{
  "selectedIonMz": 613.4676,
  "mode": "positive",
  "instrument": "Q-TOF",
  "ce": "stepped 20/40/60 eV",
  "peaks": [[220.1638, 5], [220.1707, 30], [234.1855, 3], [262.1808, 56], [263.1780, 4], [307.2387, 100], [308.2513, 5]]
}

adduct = [2M+H]+
formula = C18H30N2O2
fragments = 307.2387 C18H31N2O2+; 262.1808 C16H24NO2+; 234.1855 C15H24NO+; 220.1707 C14H22NO+
name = N-ethyl-2-{3-[(ethylcarbamoyl)methyl]adamantan-1-yl}acetamide
smiles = CCNC(=O)CC12CC3CC(C1)CC(CC(=O)NCC)(C3)C2
